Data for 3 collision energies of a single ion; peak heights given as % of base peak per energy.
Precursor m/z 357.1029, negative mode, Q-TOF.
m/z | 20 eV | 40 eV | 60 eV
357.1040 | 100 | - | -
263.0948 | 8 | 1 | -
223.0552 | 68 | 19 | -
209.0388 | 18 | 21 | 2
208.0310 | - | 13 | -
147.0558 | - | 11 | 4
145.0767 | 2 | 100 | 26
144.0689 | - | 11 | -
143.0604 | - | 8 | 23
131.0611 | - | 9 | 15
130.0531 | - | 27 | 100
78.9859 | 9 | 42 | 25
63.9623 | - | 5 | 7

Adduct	[M-H]-
Formula	C17H18N4O3S
Smiles	C(=O)(Cn1c(CS(C)(=O)=O)nc2ccccc21)NCc1ccccn1
